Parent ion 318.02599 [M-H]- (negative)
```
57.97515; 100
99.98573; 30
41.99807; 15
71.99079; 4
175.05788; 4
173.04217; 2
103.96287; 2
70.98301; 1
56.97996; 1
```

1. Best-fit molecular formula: C15H13NO3S2
2. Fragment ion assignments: 175.05788 C11H11S-, 99.98573 C3H2NOS-, 71.99079 C2H2NS-, 57.97515 CNS-, 41.99807 CNO-
3. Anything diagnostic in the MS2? 41.99807 = cyanate
4. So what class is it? Carboxylic acids and derivatives / Amino acids, peptides, and analogues
5. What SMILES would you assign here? CC(=Cc1ccccc1)C=C1SC(=S)N(CC(=O)O)C1=O
6. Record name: Epalrestate
7. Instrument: Orbitrap ID-X
8. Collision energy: 60% (normalized)
